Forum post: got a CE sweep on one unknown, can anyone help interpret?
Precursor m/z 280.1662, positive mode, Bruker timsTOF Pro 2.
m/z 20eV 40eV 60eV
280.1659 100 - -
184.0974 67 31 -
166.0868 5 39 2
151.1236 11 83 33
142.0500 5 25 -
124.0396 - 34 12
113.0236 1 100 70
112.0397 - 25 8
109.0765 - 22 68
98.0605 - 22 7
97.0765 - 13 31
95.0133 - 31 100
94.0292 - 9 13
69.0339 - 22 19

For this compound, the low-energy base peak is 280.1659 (C14H22N3O3+) and the high-energy base peak is 95.0133 (C5H3O2+).
Q: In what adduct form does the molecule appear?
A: [M+H]+
Q: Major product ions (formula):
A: 184.0974 C9H14NO3+, 166.0868 C9H12NO2+, 151.1236 C9H15N2+, 142.0500 C6H8NO3+, 124.0396 C6H6NO2+, 113.0236 C5H5O3+, 112.0397 C5H6NO2+, 109.0765 C6H9N2+
Q: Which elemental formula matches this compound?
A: C14H21N3O3
Q: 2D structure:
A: Cc1cc(C)n(CC(C)CNC(=O)C2(C(=O)O)CC2)n1
